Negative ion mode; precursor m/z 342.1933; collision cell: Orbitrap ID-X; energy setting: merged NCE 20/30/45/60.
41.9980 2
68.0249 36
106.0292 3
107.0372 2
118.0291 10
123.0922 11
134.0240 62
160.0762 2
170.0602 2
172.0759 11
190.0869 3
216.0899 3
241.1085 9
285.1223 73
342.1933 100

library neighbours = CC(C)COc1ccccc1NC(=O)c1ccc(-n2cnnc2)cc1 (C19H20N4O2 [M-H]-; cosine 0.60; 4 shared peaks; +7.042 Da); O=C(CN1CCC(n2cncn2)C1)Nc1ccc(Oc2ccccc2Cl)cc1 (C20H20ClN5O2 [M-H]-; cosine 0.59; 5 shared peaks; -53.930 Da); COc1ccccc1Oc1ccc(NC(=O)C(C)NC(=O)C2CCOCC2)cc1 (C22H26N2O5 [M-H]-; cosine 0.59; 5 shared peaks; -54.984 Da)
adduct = [M-H]-
neutral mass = 343.2008
candidate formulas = C14H30FNO7 (-0.2 ppm), C18H25N5O2 (-0.7 ppm), C15H29ClF3N3 (+1.1 ppm), C15H31F2NO3S (+3.8 ppm); 14 CHNOPSFCl formulas within 5 ppm
formula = C18H25N5O2
precursor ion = C18H24N5O2-
smiles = CCCCOc1ccc(NC(=O)N2CCC(n3ccnn3)CC2)cc1
